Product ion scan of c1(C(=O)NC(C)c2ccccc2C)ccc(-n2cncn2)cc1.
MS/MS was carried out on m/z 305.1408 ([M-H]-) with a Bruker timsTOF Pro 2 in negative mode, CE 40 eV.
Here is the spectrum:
dominant (over 30%) at m/z 144.057 [C8H6N3-].
intermediate (5 to 30%) at m/z 68.026 [C2H2N3-]; 143.048 [C10H7O-]; 262.097 [C16H12N3O-].
minor (up to 5%) at m/z 117.046.
